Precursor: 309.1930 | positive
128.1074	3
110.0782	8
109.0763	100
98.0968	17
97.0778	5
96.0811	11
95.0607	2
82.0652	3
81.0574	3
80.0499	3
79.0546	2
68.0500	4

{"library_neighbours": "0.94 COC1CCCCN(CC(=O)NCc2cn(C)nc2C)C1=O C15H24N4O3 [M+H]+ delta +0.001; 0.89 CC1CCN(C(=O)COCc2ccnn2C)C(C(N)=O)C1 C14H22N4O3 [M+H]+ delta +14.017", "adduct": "[M+H]+", "candidate_formulas": "C15H24N4O3 (+2.9 ppm), C13H26F2N4S (+3.6 ppm), C13H21FN8 (-5.2 ppm), C15H24F4N2 (-6.0 ppm), C10H22F2N8O (-8.9 ppm); 14 CHNOPSFCl formulas within 10 ppm", "formula": "C15H24N4O3", "precursor_ion": "C15H25N4O3+", "smiles": "COC1CCCCN(CC(=O)NCc2cc(C)nn2C)C1=O", "instrument": "Bruker timsTOF Pro 2", "collision_energy": "60 eV", "ccs": "171.8"}
